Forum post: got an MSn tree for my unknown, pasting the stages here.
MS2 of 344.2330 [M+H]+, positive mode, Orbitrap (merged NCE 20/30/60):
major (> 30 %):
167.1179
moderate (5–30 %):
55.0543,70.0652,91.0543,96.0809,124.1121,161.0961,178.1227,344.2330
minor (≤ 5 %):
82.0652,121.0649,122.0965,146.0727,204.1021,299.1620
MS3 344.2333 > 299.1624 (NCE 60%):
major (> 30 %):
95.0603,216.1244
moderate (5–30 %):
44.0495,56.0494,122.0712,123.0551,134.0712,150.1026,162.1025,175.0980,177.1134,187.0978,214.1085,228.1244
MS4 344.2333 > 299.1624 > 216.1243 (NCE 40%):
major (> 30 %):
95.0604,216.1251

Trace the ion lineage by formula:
C20H30N3O2+ -(C3H9)-> C17H21N3O2+ -(C4H5NO)-> C13H16N2O+
- Neutral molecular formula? C20H29N3O2
- Resolved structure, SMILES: c1(C2CCN(C(=O)NC3CCN(C4CC4)CC3)C2)ccc(OC)cc1
- Which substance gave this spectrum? N-(1-cyclopropylpiperidin-4-yl)-3-(4-methoxyphenyl)pyrrolidine-1-carboxamide
